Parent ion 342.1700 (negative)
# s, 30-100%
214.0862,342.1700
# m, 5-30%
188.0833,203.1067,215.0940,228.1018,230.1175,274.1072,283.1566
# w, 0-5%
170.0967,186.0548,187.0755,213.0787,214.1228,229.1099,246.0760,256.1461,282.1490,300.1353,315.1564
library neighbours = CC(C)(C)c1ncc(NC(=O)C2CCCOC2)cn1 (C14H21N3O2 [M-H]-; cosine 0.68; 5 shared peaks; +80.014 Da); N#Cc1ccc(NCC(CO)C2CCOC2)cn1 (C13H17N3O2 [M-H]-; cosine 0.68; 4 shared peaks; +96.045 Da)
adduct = [M-H]-
candidate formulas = C13H22FN7O3 (+1.3 ppm), C10H23F2N7O4 (-2.0 ppm), C20H25NO4 (-3.2 ppm), C13H30NO7P (+3.8 ppm), C16H21N7O2 (+4.7 ppm); 18 CHNOPSFCl formulas within 5 ppm
formula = C20H25NO4
precursor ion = C20H24NO4-
class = Benzenoids > Phenol ethers > Anisoles
smiles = COc1ccc(C2(C#N)CCC(C(=O)O)CC2)cc1OC1CCCC1
name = Cilomilast
instrument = Orbitrap ID-X
collision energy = NCE 45
